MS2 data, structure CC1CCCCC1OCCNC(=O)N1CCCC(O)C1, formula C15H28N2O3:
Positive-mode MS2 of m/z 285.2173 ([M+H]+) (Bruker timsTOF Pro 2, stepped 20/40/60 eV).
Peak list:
+++ (30-100%): 171.1136 [C8H15N2O2+],189.1239 [C8H17N2O3+],285.2180 [C15H29N2O3+] | ++ (5-30%): 84.0816 [C5H10N+],102.0920 [C5H12NO+],128.0713 [C6H10NO2+],153.1029 [C8H13N2O+] | + (0-5%): 97.1022 [C7H13+],125.0718 [C6H9N2O+]
Ion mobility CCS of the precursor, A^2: 168.3
